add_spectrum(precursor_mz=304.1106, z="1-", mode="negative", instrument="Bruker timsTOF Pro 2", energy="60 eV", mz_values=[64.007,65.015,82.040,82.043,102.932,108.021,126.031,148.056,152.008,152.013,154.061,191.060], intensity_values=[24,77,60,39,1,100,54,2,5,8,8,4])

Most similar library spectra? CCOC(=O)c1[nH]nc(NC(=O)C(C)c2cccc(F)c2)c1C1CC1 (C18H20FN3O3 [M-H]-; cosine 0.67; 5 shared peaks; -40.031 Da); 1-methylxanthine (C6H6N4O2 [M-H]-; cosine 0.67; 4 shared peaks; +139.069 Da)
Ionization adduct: [M-H]-
Neutral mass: 305.1176
Top-ranked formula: C15H16FN3O3
Best-matching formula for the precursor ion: C15H15FN3O3-
Which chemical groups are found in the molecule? ester, amide, benzene ring, pyrazole, aryl fluoride
SMILES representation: CCOC(=O)c1cc(NC(=O)C(C)c2cccc(F)c2)[nH]n1
